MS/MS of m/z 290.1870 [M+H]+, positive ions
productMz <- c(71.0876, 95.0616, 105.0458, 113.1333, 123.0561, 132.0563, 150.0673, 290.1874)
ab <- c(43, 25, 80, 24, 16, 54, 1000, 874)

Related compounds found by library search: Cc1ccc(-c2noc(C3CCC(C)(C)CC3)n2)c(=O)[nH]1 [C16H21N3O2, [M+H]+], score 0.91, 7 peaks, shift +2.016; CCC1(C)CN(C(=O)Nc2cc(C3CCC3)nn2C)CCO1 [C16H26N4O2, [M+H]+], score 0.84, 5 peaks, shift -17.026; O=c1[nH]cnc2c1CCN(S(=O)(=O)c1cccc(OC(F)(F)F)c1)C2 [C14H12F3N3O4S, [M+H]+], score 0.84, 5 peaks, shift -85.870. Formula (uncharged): C16H23N3O2. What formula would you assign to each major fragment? 150.0673 C7H8N3O+, 132.0563 C7H6N3+, 105.0458 C6H5N2+. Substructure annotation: pyridine. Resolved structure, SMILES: CC(C)CC(CCC)c1nc(-c2ccc(C)[nH]c2=O)no1. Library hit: 6-methyl-3-[5-(2-methylheptan-4-yl)-1,2,4-oxadiazol-3-yl]-1,2-dihydropyridin-2-one. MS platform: Bruker timsTOF Pro 2. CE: 20/40/60 eV combined. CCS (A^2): 174.5.
